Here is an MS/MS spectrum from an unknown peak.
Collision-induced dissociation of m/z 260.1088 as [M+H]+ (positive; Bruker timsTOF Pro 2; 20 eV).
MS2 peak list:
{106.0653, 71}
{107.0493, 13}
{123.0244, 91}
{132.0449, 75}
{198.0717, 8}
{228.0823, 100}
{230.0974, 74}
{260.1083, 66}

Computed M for [M+H]+: 260.1088 - 1.0073 = 259.1015
Formula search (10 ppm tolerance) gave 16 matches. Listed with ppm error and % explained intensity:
C6H16F2N5O2P +2.1 ppm, 100%
C15H14FNO2 +2.6 ppm, 100%
C8H11F2N7O +8.5 ppm, 77%
Tied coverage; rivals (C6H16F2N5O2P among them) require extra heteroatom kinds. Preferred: C15H14FNO2, +2.6 ppm, RDBE 9.
Observed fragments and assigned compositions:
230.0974 C14H13FNO+, loss of formaldehyde (CH2O)
228.0823 C14H11FNO+, loss of methanol (CH4O)
198.0717 C13H9FN+, loss of C2H6O2
132.0449 C8H6NO+, loss of C7H9FO
123.0244 C7H4FO+, loss of C8H11NO
107.0493 C7H7O+, loss of C8H8FNO
106.0653 C7H8N+, loss of C8H7FO2
Matched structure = 2-fluoro-N-[4-(methoxymethyl)phenyl]benzamide, C15H14FNO2, COCc1ccc(NC(=O)c2ccccc2F)cc1
